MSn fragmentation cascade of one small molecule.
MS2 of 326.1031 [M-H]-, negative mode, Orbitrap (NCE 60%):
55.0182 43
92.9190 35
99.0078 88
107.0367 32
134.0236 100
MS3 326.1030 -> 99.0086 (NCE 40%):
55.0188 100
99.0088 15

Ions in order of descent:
C18H16NO5- -(C14H13NO2)-> C4H3O3-
1. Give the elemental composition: C18H17NO5
2. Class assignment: Benzenoids > Benzene and substituted derivatives > Diphenylethers
3. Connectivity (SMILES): COc1ccccc1Oc1ccc(N2CC(C(=O)O)CC2=O)cc1
